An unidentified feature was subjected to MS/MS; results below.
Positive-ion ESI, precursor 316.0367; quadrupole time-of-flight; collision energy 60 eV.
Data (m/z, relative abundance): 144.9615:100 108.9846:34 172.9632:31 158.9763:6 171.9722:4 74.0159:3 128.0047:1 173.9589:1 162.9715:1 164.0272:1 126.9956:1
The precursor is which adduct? [M+H]+. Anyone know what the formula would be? C11H11Cl2N5O2. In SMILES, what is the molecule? COCC(NC(=O)c1cc(Cl)cc(Cl)c1)c1nnn[nH]1.
